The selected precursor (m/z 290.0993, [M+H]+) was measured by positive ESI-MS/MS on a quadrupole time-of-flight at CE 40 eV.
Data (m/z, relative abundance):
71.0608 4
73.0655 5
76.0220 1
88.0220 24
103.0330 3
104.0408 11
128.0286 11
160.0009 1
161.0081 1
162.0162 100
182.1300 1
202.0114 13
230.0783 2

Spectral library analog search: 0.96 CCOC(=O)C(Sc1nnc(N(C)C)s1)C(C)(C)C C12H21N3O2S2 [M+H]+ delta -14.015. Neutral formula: C11H19N3O2S2. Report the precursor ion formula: C11H20N3O2S2+. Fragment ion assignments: 202.0114 C6H8N3OS2+; 162.0162 C4H8N3S2+; 128.0286 C4H6N3S+. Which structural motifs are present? ester; methoxy; thioether. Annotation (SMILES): COC(=O)C(Sc1nnc(N(C)C)s1)C(C)(C)C.
